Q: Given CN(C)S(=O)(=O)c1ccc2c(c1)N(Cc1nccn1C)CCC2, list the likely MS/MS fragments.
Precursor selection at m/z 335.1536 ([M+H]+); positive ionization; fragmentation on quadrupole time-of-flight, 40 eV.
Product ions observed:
95.0604 100
144.0810 3
145.0888 2
170.0972 5
171.0948 2
198.1032 7
226.1342 12
253.1005 6
290.0953 5
CCS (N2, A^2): 175.7
